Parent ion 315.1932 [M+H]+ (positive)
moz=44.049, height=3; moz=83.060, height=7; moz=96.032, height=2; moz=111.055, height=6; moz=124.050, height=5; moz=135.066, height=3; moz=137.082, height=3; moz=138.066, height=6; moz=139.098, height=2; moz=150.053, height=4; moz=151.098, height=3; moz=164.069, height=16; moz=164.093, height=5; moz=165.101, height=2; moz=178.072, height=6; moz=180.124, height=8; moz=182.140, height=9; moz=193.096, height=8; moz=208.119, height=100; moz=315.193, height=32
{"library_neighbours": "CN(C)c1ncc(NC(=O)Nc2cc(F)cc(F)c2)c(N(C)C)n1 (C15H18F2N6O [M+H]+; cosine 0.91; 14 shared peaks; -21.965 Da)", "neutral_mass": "314.1855", "formula": "C16H22N6O", "fragments": "208.119 C9H14N5O+, 182.140 C8H16N5+, 164.069 C7H8N4O+", "smiles": "c1(N(C)C)nc(N(C)C)ncc1NC(=O)Nc1ccccc1C", "instrument": "Orbitrap ID-X, MSn scans merged into one pseudo-MS2", "collision_energy": "NCE 20/30/40/60 merged"}
